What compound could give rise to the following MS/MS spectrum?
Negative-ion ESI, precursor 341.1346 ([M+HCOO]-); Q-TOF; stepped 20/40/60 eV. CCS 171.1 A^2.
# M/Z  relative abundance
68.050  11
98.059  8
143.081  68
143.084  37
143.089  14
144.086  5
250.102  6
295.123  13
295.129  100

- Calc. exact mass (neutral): 296.1348
- Write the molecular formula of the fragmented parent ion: C13H20F3N2O5-
- Annotate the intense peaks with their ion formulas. 295.129 C12H18F3N2O3-, 143.084 C6H11N2O2-, 68.050 C4H6N-
- Label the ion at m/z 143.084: C6H11N2O2-
- Can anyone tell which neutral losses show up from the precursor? CH2O2 (formic acid from the adduct) to 295.129
- Candidate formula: C12H19F3N2O3
- Compute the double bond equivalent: 3
- What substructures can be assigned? amide, alcohol, piperidine, trifluoromethyl
- What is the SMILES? FC(F)(F)C(C)(C)CC(=O)N1CCCC(O)(C(N)=O)C1
